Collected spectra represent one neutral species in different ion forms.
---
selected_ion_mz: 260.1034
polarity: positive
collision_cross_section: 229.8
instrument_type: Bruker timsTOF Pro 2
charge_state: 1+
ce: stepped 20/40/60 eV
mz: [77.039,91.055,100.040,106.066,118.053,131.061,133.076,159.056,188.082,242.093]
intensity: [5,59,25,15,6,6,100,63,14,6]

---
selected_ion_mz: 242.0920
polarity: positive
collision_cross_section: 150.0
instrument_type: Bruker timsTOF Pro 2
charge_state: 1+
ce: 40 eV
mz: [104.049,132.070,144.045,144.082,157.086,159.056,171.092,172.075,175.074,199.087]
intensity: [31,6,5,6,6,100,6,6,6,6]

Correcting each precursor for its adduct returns 259.0961 from 260.1034 as [M+H]+; 259.0953 from 242.0920 as [M+H-H2O]+.
{"formula": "C13H13N3O3", "fragments": "from the [M+H-H2O]+ precursor, 199.087 C12H11N2O+, 172.075 C11H10NO+, 171.092 C11H11N2+, 159.056 C9H7N2O+, 132.070 C8H8N2+", "smiles": "c1(C2CCOC(=O)N2)nc(-c2ccc(C)cc2)no1"}
